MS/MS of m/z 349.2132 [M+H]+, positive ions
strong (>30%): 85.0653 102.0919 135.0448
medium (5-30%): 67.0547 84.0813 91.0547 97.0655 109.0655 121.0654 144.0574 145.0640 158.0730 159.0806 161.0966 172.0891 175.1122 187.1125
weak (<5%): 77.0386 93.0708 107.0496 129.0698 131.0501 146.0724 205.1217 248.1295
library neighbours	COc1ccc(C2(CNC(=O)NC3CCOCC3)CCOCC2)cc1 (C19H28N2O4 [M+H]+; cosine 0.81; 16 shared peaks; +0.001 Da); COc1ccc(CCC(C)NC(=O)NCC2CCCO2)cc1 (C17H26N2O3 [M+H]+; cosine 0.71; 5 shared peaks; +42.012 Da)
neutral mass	348.2049
formula	C19H28N2O4
fragments	187.1125 C13H15O+; 159.0806 C11H11O+; 121.0654 C8H9O+; 102.0919 C5H12NO+; 85.0653 C5H9O+
smiles	C1COCCC1(CNC(=O)NCC1CCCO1)c1ccccc1OC
instrument	Bruker timsTOF Pro 2
collision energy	40 eV
ccs	181.1
